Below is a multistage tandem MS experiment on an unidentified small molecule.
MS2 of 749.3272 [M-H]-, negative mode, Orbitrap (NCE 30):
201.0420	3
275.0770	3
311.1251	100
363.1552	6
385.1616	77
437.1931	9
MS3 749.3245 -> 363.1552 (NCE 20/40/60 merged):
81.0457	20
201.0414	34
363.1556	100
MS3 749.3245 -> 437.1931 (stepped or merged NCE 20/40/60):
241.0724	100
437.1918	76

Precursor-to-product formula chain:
C37H41N12O6- -(C15H16N6O2)-> C22H25N6O4-
Anyone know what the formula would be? C37H42N12O6. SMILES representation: c1c(C(N)=O)cc2nc(NC(=O)c3cc(C)nn3CC)n(CC=CCn3c(NC(=O)c4cc(C)nn4CC)nc4cc(C(N)=O)ccc43)c2c1OCCCO. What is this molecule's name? STING agonist-3.
